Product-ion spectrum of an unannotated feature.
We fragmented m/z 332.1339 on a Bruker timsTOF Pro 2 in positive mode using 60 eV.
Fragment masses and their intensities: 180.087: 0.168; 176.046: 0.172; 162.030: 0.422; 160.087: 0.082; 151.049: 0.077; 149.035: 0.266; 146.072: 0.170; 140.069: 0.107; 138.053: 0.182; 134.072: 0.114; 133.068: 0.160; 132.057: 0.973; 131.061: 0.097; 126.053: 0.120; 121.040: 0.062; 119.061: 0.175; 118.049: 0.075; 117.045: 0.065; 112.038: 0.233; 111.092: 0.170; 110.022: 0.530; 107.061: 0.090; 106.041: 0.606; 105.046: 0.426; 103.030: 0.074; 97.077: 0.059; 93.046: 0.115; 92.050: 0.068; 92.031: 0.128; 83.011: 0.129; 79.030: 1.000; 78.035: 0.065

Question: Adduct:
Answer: [M+H]+
Question: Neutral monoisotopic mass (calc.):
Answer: 331.1256
Question: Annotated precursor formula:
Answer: C13H17F3N5O2+
Question: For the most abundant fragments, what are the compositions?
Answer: 162.030 C7H4N3O2+; 138.053 C5H7F3N+; 119.061 C7H7N2+; 112.038 C3H5F3N+; 110.022 C3H3F3N+
Question: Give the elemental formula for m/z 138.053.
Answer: C5H7F3N+
Question: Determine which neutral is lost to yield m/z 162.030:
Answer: C6H13F3N2
Question: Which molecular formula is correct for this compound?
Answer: C13H16F3N5O2
Question: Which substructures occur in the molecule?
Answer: amide, tertiary amine, trifluoromethyl
Question: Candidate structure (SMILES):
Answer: c1(C(N)=O)nccnc1C(=O)N1CCCN(CC(F)(F)F)CC1
Question: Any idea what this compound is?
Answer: 3-[4-(2,2,2-trifluoroethyl)-1,4-diazepane-1-carbonyl]pyrazine-2-carboxamide
